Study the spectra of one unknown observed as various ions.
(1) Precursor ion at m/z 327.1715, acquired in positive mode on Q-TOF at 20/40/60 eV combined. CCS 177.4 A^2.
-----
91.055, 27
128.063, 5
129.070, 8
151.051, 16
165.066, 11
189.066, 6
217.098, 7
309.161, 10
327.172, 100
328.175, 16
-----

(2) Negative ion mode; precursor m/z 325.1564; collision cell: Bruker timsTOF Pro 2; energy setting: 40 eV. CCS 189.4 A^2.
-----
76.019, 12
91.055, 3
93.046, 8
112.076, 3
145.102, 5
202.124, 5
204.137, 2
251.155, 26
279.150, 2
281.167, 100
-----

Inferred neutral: 326.1642 from 327.1715 as [M+H]+; 326.1637 from 325.1564 as [M-H]-
Which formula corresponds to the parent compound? C19H22N2O3
Which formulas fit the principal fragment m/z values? from the [M+H]+ precursor, 309.161 C19H21N2O2+; 165.066 C8H9N2O2+; 151.051 C7H7N2O2+; 129.070 C10H9+; 91.055 C7H7+
Tentative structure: O=C(O)c1ccc(N2CCCC(CO)(Cc3ccccc3)C2)nc1
